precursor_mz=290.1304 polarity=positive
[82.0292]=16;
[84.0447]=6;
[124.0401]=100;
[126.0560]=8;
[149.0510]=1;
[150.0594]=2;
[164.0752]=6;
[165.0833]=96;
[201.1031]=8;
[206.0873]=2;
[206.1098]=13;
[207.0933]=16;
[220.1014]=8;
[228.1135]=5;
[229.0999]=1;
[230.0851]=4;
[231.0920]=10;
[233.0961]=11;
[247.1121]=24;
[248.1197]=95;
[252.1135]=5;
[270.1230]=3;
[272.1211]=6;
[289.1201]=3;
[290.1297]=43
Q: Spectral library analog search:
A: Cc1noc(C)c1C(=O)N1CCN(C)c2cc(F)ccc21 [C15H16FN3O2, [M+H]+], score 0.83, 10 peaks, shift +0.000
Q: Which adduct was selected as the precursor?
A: [M+H]+
Q: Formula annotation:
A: C15H16FN3O2
Q: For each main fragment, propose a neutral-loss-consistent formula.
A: 248.1197 C13H15FN3O+, 231.0920 C13H12FN2O+, 220.1014 C12H13FN2O+, 207.0933 C11H12FN2O+, 165.0833 C9H10FN2+, 126.0560 C6H8NO2+, 124.0401 C6H6NO2+, 82.0292 C4H4NO+
Q: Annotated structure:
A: Cc1noc(C)c1C(=O)N1CCN(C)c2ccc(F)cc21
Q: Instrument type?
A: Bruker timsTOF Pro 2
Q: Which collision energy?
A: 20 eV
Q: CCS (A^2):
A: 162.8
